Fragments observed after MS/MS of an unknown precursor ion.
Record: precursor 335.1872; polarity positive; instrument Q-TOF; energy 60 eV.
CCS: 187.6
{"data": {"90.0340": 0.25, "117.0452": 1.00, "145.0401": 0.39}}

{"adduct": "[M+H]+", "formula": "C20H22N4O", "smiles": "Cc1c(C)cccc1N1CCN(C(=O)c2ccc3[nH]cnc3c2)CC1"}
